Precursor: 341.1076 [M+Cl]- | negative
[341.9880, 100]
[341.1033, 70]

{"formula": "C16H19FN2O3", "instrument": "Orbitrap ID-X", "collision_energy": "NCE 15"}
